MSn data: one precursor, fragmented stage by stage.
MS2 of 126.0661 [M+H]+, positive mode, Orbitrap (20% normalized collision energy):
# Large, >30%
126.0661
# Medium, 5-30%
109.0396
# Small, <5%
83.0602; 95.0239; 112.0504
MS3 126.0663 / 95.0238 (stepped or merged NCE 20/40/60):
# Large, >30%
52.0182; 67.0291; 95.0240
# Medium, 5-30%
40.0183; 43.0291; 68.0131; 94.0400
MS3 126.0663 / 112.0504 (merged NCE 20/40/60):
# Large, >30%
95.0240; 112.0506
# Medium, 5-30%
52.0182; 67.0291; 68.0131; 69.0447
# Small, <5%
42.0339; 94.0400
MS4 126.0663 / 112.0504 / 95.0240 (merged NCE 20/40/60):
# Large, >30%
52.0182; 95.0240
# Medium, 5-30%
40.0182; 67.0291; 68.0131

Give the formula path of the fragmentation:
C5H8N3O+, minus CH5N gives C4H3N2O+
C5H8N3O+, minus CH2 gives C4H6N3O+, minus H3N gives C4H3N2O+
1. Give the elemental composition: C5H7N3O
2. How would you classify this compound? Diazines / Pyrimidines and pyrimidine derivatives
3. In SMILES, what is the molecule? COc1nccc(N)n1
4. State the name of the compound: 2-methoxypyrimidin-4-amine
